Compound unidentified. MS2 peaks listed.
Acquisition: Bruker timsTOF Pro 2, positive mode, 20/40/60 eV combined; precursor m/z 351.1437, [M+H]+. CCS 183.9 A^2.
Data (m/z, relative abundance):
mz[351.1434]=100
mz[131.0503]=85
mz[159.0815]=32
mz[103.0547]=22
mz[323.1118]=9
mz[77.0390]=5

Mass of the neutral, [M+H]+ basis: 351.1437 - 1.0073 = 350.1364 Da
Formula: C17H17F3N4O, +2.8 ppm, RDBE 10 (one of 74 candidates at 10 ppm).
Product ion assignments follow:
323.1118 C15H14F3N4O+, loss of ethylene (C2H4)
159.0815 C11H11O+, loss of C6H7F3N4
131.0503 C9H7O+, loss of C8H11F3N4
103.0547 C8H7+, loss of C9H11F3N4O
77.0390 C6H5+, loss of C11H13F3N4O; phenyl
Record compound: 7-(4-cyclobutylbenzoyl)-3-(trifluoromethyl)-5H,6H,7H,8H-[1,2,4]triazolo[4,3-a]pyrazine [C17H17F3N4O] c12nnc(C(F)(F)F)n1CCN(C(=O)c1ccc(C3CCC3)cc1)C2
